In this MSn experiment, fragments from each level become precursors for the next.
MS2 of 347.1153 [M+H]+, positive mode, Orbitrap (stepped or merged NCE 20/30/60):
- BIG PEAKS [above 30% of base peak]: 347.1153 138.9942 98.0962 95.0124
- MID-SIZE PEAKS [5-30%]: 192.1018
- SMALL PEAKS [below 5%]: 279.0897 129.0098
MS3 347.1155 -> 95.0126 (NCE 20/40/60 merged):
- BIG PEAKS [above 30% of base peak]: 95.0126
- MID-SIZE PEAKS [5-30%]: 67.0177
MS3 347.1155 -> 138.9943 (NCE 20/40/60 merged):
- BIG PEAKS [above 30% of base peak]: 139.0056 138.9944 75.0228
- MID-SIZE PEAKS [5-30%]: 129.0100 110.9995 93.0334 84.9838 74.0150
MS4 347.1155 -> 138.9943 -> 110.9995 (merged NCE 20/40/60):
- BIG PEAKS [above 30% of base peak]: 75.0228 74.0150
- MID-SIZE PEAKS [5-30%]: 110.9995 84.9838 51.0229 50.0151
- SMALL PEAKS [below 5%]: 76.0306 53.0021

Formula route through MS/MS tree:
C18H20ClN2O3+ -(C13H17ClN2O)-> C5H3O2+
C18H20ClN2O3+ -(C11H16N2O2)-> C7H4ClO+ -(CO)-> C6H4Cl+
Formula	C18H19ClN2O3
Smiles	O=C(NCC1CCN(C(=O)c2ccoc2)CC1)c1ccccc1Cl
